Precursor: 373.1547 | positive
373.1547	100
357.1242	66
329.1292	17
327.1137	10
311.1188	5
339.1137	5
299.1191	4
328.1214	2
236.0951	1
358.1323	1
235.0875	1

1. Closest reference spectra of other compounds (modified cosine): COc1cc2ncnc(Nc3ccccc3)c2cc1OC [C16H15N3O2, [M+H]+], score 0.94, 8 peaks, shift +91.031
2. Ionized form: [M+H]+
3. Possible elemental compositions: C23H20N2O3 (+0.1 ppm), C15H22ClFN6O2 (-0.7 ppm), C17H25ClF4O2 (-1.3 ppm), C14H26ClFN2O6 (+2.9 ppm), C16H17FN8O2 (+4.2 ppm); 50 CHNOPSFCl formulas within 5 ppm
4. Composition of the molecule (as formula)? C23H20N2O3
5. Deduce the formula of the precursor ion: C23H21N2O3+
6. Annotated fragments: 357.1242 C22H17N2O3+, 329.1292 C21H17N2O2+, 327.1137 C21H15N2O2+
7. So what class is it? Benzene and substituted derivatives / Diphenylethers
8. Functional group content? methoxy; aniline nitrogen; benzene ring; pyridine
9. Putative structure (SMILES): COc1cc2nccc(Nc3cccc(Oc4ccccc4)c3)c2cc1OC
10. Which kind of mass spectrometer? Orbitrap ID-X
11. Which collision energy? stepped or merged NCE 20/60
